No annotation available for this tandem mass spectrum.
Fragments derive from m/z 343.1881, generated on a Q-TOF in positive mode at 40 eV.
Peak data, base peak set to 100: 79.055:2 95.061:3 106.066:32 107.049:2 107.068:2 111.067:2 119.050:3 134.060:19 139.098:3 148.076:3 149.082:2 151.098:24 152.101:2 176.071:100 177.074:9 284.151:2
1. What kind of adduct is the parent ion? [M+H]+
2. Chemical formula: C17H22N6O2
3. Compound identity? N-({3-[2-(5-amino-1-methyl-1H-1,2,4-triazol-3-yl)pyrrolidine-1-carbonyl]phenyl}methyl)acetamide
4. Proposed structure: CC(=O)NCc1cccc(C(=O)N2CCCC2c2nc(N)n(C)n2)c1
